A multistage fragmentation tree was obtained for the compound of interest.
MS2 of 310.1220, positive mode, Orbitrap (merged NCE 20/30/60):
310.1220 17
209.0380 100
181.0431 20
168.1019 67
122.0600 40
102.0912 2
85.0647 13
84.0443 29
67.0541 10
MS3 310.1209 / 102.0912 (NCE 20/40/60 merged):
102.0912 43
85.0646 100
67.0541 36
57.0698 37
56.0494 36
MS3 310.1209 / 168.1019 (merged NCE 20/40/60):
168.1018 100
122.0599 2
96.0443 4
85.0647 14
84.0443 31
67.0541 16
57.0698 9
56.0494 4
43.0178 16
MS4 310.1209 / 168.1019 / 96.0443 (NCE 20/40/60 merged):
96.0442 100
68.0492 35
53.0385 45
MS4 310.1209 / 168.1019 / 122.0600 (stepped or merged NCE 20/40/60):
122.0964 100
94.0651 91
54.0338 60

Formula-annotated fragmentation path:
C14H20N3O3S+, minus C9H8N2O2S gives C5H12NO+
C14H20N3O3S+, minus C5H6N2OS gives C9H14NO2+, minus C4H8O gives C5H6NO+
C14H20N3O3S+, minus C5H6N2OS gives C9H14NO2+, minus C2H6O gives C7H8NO+
1. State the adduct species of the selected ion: [M+H]+
2. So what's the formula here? C14H19N3O3S
3. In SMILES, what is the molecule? Cc1cnc2n(c1=O)C(CC(=O)NCC1CCCO1)CS2
